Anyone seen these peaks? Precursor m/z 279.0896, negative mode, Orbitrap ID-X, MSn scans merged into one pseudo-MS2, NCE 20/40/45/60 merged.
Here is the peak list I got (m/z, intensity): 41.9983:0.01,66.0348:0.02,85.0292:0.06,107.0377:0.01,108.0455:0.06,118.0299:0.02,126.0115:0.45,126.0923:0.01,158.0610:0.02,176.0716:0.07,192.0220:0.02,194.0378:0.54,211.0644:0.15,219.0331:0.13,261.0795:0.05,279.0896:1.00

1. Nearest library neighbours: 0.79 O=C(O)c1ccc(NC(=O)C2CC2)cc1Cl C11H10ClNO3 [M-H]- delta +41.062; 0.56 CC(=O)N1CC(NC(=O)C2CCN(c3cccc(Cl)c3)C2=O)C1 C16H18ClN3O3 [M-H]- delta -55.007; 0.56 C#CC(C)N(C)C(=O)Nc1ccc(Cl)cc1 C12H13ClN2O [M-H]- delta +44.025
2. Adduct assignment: [M-H]-
3. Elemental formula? C14H17ClN2O2
4. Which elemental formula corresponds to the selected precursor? C14H16ClN2O2-
5. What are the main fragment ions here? 211.0644 C10H12ClN2O-; 194.0378 C10H9ClNO-; 126.0115 C6H5ClN-
6. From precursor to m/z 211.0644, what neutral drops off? C4H4O
7. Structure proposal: CC(C)NC(=O)c1ccc(Cl)cc1NC(=O)C1CC1
